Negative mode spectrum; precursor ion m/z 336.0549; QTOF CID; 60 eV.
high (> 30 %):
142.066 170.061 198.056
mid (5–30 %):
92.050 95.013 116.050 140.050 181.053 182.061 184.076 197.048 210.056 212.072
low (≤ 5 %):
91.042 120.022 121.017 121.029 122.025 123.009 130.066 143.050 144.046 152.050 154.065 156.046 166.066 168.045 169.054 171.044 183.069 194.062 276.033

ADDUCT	[M-H]-
FORMULA	C15H15NO6S
RDBE	9
GROUPS	carboxylic acid; methoxy; aniline nitrogen; sulfonamide; benzene ring
SMILES	COc1ccc(S(=O)(=O)Nc2ccccc2C(=O)O)cc1OC
NAME	2-(3,4-dimethoxybenzenesulfonamido)benzoic acid
